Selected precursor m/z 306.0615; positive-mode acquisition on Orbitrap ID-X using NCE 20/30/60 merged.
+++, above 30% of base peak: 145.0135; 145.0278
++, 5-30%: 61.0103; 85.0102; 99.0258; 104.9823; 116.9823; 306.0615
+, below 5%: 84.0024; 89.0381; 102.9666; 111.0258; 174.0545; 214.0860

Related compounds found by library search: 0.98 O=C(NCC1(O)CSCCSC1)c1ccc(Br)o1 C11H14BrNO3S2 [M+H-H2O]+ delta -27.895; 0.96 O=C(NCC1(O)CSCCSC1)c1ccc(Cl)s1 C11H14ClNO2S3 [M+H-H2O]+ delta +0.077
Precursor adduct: [M+H-H2O]+
Candidate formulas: C12H13ClF3N3O2 (-0.2 ppm), C15H17NO3S2 (-0.6 ppm), C7H19ClFN5O2S2 (-1.5 ppm), C9H18N5O2PS2 (+2.6 ppm), C14H12F2N3O2P (+3.9 ppm); 35 CHNOPSFCl formulas within 5 ppm
What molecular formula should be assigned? C15H17NO3S2
Annotated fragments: 145.0278 C9H5O2+; 145.0135 C6H9S2+; 116.9823 C4H5S2+; 99.0258 C5H7S+; 85.0102 C4H5S+
Count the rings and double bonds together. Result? 8
Elucidated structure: O=C(NCC1(O)CSCCSC1)c1cc2ccccc2o1
